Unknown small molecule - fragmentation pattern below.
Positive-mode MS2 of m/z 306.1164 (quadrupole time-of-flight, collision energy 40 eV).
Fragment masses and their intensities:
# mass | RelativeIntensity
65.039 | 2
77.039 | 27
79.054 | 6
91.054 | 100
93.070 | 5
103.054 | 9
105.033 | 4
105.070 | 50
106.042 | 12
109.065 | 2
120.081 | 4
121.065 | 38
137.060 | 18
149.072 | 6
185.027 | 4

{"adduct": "[M+H]+", "formula": "C16H19NO3S", "groups": "methoxy; sulfonamide; benzene ring", "smiles": "COc1ccc(S(=O)(=O)NCCc2ccccc2)cc1C"}
